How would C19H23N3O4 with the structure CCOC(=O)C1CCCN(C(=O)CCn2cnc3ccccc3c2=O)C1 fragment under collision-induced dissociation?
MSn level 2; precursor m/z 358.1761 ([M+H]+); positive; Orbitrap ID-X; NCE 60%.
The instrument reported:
84.0805 | 1.00 <C5H10N+>
147.0551 | 0.62 <C8H7N2O+>
128.0704 | 0.55 <C6H10NO2+>
156.1017 | 0.24 <C8H14NO2+>
112.0754 | 0.21 <C6H10NO+>
55.0176 | 0.16 <C3H3O+>
112.1118 | 0.14 <C7H14N+>
